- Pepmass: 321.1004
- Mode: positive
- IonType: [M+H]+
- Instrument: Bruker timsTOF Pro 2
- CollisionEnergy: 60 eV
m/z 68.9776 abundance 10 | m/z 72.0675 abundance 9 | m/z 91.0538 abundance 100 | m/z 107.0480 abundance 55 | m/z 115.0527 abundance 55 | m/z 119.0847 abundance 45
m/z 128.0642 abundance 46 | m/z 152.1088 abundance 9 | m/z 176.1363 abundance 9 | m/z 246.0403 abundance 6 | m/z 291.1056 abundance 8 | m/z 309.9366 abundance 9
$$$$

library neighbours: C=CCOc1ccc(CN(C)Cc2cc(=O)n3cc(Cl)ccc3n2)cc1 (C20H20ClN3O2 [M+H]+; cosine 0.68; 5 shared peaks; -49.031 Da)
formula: C16H17ClN2O3
smiles: Cc1noc(Cl)c1CC(=O)NCC1CCOc2ccccc21
